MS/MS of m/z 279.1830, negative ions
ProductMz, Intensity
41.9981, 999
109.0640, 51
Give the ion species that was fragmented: [M-H]-
Empirical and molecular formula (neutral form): C14H24N4O2
Annotate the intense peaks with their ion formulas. 109.0640 C5H7N3-, 41.9981 CNO-
Proposed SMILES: C1CCCC(O)(CNC(=O)Nc2cn(C)nc2CC)C1
Can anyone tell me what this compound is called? 3-(3-ethyl-1-methyl-1H-pyrazol-4-yl)-1-[(1-hydroxycyclohexyl)methyl]urea
Instrument: Orbitrap ID-X
Energy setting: 60% (normalized)
